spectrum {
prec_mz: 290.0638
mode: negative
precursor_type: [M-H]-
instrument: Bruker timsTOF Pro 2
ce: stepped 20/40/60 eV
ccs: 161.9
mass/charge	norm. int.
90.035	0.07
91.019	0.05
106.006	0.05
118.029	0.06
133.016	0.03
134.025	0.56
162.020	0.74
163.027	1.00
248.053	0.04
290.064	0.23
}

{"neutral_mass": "291.0707", "precursor_ion": "C15H10F2NO3-", "fragments": "163.027 C8H5NO3-; 162.020 C8H4NO3-; 134.025 C7H4NO2-; 118.029 C7H4NO-; 90.035 C6H4N-", "formula": "C15H11F2NO3", "rdbe": "10", "groups": "lactam; benzene ring; aryl fluoride", "smiles": "O=C1COc2cccc(OCc3ccc(F)c(F)c3)c2N1"}
